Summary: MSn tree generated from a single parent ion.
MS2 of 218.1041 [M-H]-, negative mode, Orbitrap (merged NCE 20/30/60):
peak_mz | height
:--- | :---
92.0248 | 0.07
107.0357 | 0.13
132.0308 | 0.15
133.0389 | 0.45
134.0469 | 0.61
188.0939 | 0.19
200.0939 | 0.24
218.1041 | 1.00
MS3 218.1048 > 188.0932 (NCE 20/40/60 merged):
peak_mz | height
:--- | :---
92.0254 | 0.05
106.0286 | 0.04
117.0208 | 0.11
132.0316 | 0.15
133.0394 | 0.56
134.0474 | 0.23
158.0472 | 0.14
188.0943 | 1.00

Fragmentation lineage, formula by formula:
C10H12N5O- -(CH2O)-> C9H10N5-
{"formula": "C10H13N5O", "name": "trans-Zeatin", "smiles": "CC(=CCNc1ncnc2nc[nH]c12)CO", "reported_from": "Zea mays, Solanum lycopersicum, Arabidopsis thaliana and others"}
